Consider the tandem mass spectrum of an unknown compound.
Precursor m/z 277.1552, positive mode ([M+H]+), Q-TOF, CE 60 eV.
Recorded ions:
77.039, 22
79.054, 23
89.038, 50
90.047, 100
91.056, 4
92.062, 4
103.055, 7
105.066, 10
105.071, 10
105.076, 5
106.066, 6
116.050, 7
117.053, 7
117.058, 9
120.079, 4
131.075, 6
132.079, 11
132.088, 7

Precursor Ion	C15H21N2O3+
Formula	C15H20N2O3
Groups	amide, carbamate, benzene ring
Smiles	CCC(C)C(=O)NCc1ccc(N2CCOC2=O)cc1
